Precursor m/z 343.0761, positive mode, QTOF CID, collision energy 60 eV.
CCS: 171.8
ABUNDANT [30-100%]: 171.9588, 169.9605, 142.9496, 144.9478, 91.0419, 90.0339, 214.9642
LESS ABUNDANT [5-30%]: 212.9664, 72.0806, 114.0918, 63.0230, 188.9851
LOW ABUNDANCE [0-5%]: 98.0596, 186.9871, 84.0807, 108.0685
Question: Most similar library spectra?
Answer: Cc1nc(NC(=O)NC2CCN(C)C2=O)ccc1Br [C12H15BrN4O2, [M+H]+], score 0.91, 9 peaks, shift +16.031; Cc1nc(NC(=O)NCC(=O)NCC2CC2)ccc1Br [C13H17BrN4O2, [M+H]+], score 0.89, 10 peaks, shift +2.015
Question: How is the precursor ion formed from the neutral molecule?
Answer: [M+H]+
Question: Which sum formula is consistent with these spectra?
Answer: C13H19BrN4O2
Question: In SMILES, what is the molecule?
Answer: CNC(=O)C(C)(C)CNC(=O)Nc1ccc(Br)c(C)n1
